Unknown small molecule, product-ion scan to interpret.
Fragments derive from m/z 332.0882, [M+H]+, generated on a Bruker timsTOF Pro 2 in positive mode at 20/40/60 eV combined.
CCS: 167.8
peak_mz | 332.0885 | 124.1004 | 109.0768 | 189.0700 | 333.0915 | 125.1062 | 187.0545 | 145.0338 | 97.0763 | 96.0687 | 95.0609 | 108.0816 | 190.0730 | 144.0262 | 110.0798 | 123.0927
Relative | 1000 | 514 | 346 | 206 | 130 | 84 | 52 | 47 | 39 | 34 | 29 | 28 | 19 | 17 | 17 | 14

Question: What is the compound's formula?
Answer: C13H15F2N3O3S
Question: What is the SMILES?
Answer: CCn1nc(C)c(S(=O)(=O)Nc2cc(F)cc(F)c2O)c1C
